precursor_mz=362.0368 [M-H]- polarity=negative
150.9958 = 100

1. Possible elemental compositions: C16H14ClN3O3S (-1.0 ppm), C13H8F2N7O2P (-1.2 ppm), C19H7F2N3O3 (-4.1 ppm); 68 CHNOPSFCl formulas within 5 ppm
2. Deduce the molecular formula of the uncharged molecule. C16H14ClN3O3S
3. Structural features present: amide, methoxy, benzene ring, thiophene, pyrimidine, aryl chloride
4. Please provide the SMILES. COc1cc(Cl)ccc1C(=O)NCCn1cnc2ccsc2c1=O
5. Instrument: Orbitrap ID-X
6. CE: NCE 15
